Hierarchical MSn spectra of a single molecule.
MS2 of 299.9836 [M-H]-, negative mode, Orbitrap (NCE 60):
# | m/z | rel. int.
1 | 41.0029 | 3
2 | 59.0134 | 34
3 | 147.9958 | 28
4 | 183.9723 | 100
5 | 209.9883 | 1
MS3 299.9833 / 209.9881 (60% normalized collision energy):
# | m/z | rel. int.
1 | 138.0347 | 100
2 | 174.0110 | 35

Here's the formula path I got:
C12H8Cl2NO4-, minus C2H2O4 gives C10H6Cl2N-
Question: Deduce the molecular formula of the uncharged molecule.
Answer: C12H9Cl2NO4
Question: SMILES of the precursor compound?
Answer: O=C(O)CCc1c(C(=O)O)[nH]c2cc(Cl)cc(Cl)c12
